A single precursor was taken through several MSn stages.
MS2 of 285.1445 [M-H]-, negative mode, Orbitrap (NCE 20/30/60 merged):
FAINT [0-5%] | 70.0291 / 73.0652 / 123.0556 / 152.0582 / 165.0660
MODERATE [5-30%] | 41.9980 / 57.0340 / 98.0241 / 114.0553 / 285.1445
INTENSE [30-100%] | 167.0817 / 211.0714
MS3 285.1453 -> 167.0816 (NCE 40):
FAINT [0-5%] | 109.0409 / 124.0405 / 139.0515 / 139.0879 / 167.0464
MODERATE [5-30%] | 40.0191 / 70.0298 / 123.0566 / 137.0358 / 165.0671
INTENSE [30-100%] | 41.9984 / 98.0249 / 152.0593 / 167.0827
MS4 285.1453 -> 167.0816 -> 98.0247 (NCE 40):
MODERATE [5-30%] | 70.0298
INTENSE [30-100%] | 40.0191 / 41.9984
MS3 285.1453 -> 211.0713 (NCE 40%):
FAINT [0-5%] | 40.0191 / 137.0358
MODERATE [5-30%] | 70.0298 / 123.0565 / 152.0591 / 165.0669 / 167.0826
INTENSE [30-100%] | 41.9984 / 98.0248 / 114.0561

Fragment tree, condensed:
C13H21N2O5- -(C5H10O3)-> C8H11N2O2- -(C4H7N)-> C4H4NO2-
C13H21N2O5- -(C4H10O)-> C9H11N2O4-
FORMULA	C13H22N2O5
SMILES	CC(NC(=O)OC(C)(C)C)C(=O)N1CCCC1C(=O)O
NAME	Boc-ala-pro-oh
